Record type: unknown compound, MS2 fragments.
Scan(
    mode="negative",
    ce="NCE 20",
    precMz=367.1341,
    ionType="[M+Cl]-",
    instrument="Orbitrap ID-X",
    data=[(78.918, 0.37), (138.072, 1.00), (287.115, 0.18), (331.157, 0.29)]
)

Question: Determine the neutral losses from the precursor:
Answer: ClH (hydrogen chloride) to 331.157
Question: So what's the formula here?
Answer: C17H21FN4O2
Question: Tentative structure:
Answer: CCc1ccc(NC(=O)Nc2cnn(CC3CCCO3)c2)cc1F
